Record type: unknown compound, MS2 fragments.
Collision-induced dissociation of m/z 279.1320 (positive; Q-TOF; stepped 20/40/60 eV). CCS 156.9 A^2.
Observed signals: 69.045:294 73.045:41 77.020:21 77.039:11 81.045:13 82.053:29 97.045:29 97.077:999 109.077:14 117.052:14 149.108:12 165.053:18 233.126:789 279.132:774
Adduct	[M+H]+
Fragments	233.126 C11H16F3N2+; 97.077 C5H9N2+; 69.045 C3H5N2+
Formula	C12H17F3N2O2
Rdbe	4
Smiles	CCc1cnn(C(C)(CCCC(F)(F)F)C(=O)O)c1
